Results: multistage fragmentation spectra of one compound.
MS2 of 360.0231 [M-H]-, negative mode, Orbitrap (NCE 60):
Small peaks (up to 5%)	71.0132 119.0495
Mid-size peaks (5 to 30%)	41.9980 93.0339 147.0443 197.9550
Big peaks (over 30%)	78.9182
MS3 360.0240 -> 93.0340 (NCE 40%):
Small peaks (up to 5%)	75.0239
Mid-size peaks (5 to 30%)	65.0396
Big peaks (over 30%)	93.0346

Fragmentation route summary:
C17H15BrNO3- -(C11H10BrNO2)-> C6H5O-
Formula	C17H16BrNO3
Smiles	c1cc(Br)cc(C(=O)NCC2(O)CCOc3ccccc32)c1
